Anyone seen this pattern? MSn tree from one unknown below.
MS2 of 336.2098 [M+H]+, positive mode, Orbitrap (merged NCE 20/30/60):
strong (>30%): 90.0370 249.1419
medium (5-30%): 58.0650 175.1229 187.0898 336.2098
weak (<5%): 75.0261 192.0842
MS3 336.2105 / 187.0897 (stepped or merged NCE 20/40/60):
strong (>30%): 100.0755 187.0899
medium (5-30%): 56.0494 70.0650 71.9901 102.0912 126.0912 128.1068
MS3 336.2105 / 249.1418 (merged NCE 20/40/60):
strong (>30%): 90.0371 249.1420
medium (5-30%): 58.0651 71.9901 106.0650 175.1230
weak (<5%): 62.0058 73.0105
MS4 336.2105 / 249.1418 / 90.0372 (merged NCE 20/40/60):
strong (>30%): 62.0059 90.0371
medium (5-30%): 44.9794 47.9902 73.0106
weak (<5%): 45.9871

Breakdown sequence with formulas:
C18H30N3OS+, minus C10H15N gives C8H15N2OS+
C18H30N3OS+, minus C4H9NO gives C14H21N2S+, minus C11H13N gives C3H8NS+
Formula	C18H29N3OS
Smiles	CCCCc1ccc(NC(=S)NCCCN2CCOCC2)cc1
